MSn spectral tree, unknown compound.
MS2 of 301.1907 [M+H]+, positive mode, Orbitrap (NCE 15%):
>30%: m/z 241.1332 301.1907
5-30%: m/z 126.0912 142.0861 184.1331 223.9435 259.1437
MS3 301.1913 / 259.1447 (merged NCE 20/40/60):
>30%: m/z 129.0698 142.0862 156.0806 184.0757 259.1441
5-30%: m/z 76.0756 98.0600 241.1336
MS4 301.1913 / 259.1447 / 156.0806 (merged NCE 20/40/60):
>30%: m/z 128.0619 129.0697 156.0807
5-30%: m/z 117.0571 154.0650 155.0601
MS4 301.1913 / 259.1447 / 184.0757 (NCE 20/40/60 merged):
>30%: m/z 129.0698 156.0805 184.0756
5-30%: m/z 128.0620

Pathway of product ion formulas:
C18H25N2O2+, minus C3H6 gives C15H19N2O2+, minus C4H9NO2 gives C11H10N+
C18H25N2O2+, minus C3H6 gives C15H19N2O2+, minus C3H9NO gives C12H10NO+
Neutral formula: C18H24N2O2
Which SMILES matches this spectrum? CC(C)OCCCN1C(=O)CCC1c1c[nH]c2ccccc12
